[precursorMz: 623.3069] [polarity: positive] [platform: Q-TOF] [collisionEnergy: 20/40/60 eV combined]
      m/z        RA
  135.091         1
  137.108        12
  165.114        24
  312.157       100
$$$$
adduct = [2M+H]+
formula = C15H17N7O
precursor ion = C30H35N14O2+
rdbe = 11
smiles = CCc1nnc2n1CCN(Cc1nc(-c3cccnc3)no1)C2
name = 3-[5-({3-ethyl-5H,6H,7H,8H-[1,2,4]triazolo[4,3-a]pyrazin-7-yl}methyl)-1,2,4-oxadiazol-3-yl]pyridine
